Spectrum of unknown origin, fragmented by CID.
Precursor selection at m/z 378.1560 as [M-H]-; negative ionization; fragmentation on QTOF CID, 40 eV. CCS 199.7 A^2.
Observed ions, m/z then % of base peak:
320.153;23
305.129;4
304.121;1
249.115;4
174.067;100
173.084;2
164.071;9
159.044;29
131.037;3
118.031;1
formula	C20H21N5O3
name	N-ethyl-3-{2-[4-(1-methyl-1H-1,2,4-triazol-5-yl)phenoxy]acetamido}benzamide
smiles	CCNC(=O)c1cccc(NC(=O)COc2ccc(-c3ncnn3C)cc2)c1
